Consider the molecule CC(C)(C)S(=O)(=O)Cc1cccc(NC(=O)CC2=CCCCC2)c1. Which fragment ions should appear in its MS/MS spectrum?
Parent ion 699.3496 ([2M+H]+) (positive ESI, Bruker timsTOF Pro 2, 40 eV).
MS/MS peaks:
294.1159 / 999 [C15H20NO3S+]; 230.1545 / 114 [C15H20NO+]; 229.1487 / 67
